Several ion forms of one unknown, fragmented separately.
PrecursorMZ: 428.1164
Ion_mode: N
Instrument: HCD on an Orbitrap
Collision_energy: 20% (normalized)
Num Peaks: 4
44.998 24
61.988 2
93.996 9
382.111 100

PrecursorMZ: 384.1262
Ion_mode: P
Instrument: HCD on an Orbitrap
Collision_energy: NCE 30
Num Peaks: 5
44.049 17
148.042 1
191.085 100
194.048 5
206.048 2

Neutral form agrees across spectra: 383.1182 from 428.1164 as [M+HCOO]-; 383.1189 from 384.1262 as [M+H]+.
FORMULA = C16H22ClN5O2S
FRAGMENTS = from the [M+HCOO]- precursor, 382.111 C16H21ClN5O2S-; 93.996 CH4NO2S-
SMILES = CNS(=O)(=O)C1CCN(Cc2nnc(-c3ccc(Cl)cc3)n2C)CC1
